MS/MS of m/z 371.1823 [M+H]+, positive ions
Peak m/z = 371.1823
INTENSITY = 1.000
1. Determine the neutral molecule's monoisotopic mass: 370.1753
2. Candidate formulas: C18H22N6O3 (-0.9 ppm), C20H25F3O3 (-1.5 ppm), C16H32FO4PS (+2.0 ppm), C13H31ClN6S2 (+2.7 ppm), C18H25ClF2N4 (+3.9 ppm); 38 CHNOPSFCl formulas within 5 ppm
3. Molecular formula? C18H22N6O3
4. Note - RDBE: 11
5. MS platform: Orbitrap ID-X
6. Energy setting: NCE 20%
